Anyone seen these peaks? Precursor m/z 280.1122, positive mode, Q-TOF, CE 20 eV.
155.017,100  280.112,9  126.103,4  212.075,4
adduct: [M+H]+
candidate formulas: C8H12F3N7O (-2.2 ppm), C13H17N3O2S (+2.8 ppm), C8H18ClN7S (+5.8 ppm), C7H17ClF3N5O (-8.8 ppm); 24 CHNOPSFCl formulas within 10 ppm
formula: C13H17N3O2S
fragments: 212.075 C10H14NO2S+, 155.017 C7H7O2S+, 126.103 C6H12N3+
smiles: Cc1sc(C(=O)O)cc1CN(C)CCn1cccn1
name: 5-methyl-4-({methyl[2-(1H-pyrazol-1-yl)ethyl]amino}methyl)thiophene-2-carboxylic acid
